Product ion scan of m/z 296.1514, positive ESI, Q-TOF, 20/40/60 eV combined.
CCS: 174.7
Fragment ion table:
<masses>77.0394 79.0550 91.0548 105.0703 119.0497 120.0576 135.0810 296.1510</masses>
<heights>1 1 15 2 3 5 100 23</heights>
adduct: [M+H]+
diagnostic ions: 91.0548 = benzyl/tropylium
formula: C16H17N5O
rdbe: 11
smiles: COc1ccc(CNc2ncnc3nc(N)ccc23)cc1C
